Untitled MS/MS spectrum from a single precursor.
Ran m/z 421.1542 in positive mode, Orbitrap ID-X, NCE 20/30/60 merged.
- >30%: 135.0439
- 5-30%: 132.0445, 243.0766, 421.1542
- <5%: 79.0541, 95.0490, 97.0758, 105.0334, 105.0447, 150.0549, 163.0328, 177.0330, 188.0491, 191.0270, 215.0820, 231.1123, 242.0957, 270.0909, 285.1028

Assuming [M+H]+, subtracting the adduct gives 421.1542 - 1.0073 = 420.1469 Da for the neutral.
92 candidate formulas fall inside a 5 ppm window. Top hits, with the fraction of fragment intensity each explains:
C17H18F2N8O3 -0.2 ppm, 100%
C19H24N4O5S +0.4 ppm, 98%
C12H24N10O3S2 -1.2 ppm, 100%
C18H22FN6O3P -1.4 ppm, 97%
Explained-intensity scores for C19H24N4O5S and C17H18F2N8O3 are indistinguishable; the molecular formula is C19H24N4O5S (+0.4 ppm, RDBE 10).
Observed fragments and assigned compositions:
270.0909 C11H16N3O3S+, loss of C8H9NO2
215.0820 C12H11N2O2+, loss of C7H14N2O3S
135.0439 C8H7O2+, loss of C11H18N4O3S; methylenedioxybenzyl or methoxybenzoyl
132.0445 C8H6NO+, loss of C11H19N3O4S
95.0490 C6H7O+, loss of C13H18N4O4S
79.0541 C6H7+, loss of C13H18N4O5S
Parts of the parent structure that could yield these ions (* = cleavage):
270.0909 *C(=O)C1CCN(S(=O)(=O)c2cn(CC)cn2)CC1
135.0439 *Cc1ccc2c(c1)OCO2
The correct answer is N-[(2H-1,3-BENZODIOXOL-5-YL)METHYL]-1-[(1-ETHYL-1H-IMIDAZOL-4-YL)SULFONYL]PIPERIDINE-4-CARBOXAMIDE, C19H24N4O5S, SMILES CCn1cnc(S(=O)(=O)N2CCC(C(=O)NCc3ccc4c(c3)OCO4)CC2)c1.
